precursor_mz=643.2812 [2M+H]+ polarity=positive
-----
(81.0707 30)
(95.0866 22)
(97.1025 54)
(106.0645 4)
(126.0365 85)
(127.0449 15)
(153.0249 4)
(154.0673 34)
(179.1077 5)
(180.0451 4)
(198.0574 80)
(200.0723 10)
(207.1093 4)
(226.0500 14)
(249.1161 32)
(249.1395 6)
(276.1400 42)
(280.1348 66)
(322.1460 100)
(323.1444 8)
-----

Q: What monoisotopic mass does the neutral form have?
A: 321.1376
Q: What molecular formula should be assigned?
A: C17H20FNO4
Q: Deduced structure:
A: CC(Oc1ccc(NC(=O)CC2=CCCCC2)cc1F)C(=O)O
Q: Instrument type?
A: Bruker timsTOF Pro 2
Q: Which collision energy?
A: 60 eV
Q: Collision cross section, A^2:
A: 255.5
